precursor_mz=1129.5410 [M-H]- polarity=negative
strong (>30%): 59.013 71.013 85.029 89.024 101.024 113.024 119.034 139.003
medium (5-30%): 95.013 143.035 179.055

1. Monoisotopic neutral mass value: 1130.5509
2. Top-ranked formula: C55H86O24
3. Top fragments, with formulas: 113.024 C5H5O3-, 101.024 C4H5O3-, 89.024 C3H5O3-, 85.029 C4H5O2-, 71.013 C3H3O2-
4. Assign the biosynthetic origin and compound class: Terpenoids; Triterpenoids
5. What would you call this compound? beta-Escin
6. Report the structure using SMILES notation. CC=C(C)C(=O)OC1C(OC(C)=O)C2(CO)C(O)CC3(C)C(=CCC4C5(C)CCC(OC6OC(C(=O)O)C(OC7OC(CO)C(O)C(O)C7O)C(O)C6OC6OC(CO)C(O)C(O)C6O)C(C)(CO)C5CCC43C)C2CC1(C)C
7. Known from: Aesculus hippocastanum, Aesculus chinensis, Aesculus turbinata, Aesculus indica
8. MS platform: Orbitrap ID-X
9. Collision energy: NCE 30
